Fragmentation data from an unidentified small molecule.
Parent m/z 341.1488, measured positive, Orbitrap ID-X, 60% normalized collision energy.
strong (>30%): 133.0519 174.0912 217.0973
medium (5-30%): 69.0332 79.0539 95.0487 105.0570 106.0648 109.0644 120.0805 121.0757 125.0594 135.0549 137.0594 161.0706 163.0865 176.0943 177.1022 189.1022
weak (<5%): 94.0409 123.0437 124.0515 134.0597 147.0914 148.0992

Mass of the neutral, [M+H]+ basis: 341.1488 - 1.0073 = 340.1415 Da
Candidates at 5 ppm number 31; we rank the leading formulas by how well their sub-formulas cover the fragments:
C14H21ClN6O2 +0.2 ppm, 100%
C13H21N6O3P +0.7 ppm, 100%
C12H17FN8O3 +2.2 ppm, 100%
C19H20N2O4 -2.3 ppm, 100%
C12H20N8O2S -4.3 ppm, 100%
Equal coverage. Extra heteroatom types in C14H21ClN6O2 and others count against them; C19H20N2O4 stands (-2.3 ppm, RDBE 11).
Main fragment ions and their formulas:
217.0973 C12H13N2O2+, loss of C7H8O2
189.1022 C11H13N2O+, loss of C8H8O3
174.0912 C11H12NO+, loss of C8H9NO3
133.0519 C8H7NO+, loss of C11H14NO3
109.0644 C7H9O+, loss of C12H12N2O3
In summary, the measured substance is COc1ccc(OCC(=O)Nc2ccc(N3CCCC3=O)cc2)cc1, of composition C19H20N2O4.
